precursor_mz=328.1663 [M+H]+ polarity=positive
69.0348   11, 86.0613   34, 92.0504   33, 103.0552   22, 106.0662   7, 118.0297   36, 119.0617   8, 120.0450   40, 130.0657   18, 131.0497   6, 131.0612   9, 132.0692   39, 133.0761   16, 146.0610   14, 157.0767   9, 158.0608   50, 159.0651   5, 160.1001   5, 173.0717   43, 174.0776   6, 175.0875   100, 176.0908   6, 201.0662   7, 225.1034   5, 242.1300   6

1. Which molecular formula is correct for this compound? C18H21N3O3
2. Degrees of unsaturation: 10
3. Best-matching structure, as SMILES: Cc1cnc(-c2cccc(NC(=O)CCCNC(=O)C3CC3)c2)o1
4. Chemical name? 4-(cyclopropylformamido)-N-[3-(5-methyl-1,3-oxazol-2-yl)phenyl]butanamide
5. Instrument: Bruker timsTOF Pro 2
6. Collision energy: 60 eV
7. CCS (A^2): 175.3
